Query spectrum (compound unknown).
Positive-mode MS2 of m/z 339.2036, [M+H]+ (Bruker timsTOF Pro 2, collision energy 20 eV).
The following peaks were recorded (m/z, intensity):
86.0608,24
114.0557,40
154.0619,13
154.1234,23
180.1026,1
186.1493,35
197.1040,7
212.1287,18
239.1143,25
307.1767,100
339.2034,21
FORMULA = C16H26N4O4
SMILES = O(C)c1nn(C)cc1NC(=O)N1CCOCC1C1CCCC1OC
